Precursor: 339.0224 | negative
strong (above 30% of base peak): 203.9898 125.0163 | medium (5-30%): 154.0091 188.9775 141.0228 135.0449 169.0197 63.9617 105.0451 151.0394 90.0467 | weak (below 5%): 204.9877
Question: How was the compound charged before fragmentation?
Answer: [M-H]-
Question: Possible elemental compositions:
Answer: C14H13ClN2O4S (+3.6 ppm), C14H14Cl2N4S (-5.7 ppm), C10H9N6O6P (-7.2 ppm); 136 CHNOPSFCl formulas within 10 ppm
Question: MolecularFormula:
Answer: C14H13ClN2O4S
Question: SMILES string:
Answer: Cc1cc(C(=O)O)ccc1S(=O)(=O)NCc1cc(Cl)ccn1
Question: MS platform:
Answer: Bruker timsTOF Pro 2
Question: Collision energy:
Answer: 40 eV
Question: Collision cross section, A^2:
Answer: 189.8
